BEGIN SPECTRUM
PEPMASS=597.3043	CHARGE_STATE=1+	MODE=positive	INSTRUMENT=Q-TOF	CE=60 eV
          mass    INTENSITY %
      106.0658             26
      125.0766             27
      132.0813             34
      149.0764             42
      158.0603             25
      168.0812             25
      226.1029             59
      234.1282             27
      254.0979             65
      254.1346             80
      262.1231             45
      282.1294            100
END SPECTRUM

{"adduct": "[2M+H]+", "neutral_mass": "298.1481", "formula": "C18H19FN2O", "fragments": "282.1294 C18H17FNO+; 254.0979 C16H13FNO+; 226.1029 C15H13FN+", "groups": "amide; primary amine; benzene ring; aryl fluoride", "smiles": "NCc1cccc(NC(=O)C2(c3ccc(F)cc3)CCC2)c1", "name": "N-[3-(aminomethyl)phenyl]-1-(4-fluorophenyl)cyclobutane-1-carboxamide"}
